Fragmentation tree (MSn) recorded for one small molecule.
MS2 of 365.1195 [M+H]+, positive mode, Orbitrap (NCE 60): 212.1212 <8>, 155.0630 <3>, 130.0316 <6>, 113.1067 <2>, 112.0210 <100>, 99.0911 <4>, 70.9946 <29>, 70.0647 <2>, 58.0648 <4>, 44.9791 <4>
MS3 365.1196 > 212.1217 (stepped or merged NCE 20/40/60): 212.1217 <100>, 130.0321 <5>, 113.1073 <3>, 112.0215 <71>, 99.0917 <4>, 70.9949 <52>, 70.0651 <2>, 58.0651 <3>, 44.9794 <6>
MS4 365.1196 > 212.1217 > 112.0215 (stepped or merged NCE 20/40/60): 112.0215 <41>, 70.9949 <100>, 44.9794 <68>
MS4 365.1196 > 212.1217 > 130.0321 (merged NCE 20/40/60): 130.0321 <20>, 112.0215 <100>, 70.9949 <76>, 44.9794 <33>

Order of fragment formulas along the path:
C17H22ClN4OS+ -(C7H4ClNO)-> C10H18N3S+ -(C5H12N2)-> C5H6NS+
1. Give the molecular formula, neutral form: C17H21ClN4OS
2. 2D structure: Cc1nc(CN2CCCN(C(=O)Nc3cccc(Cl)c3)CC2)cs1
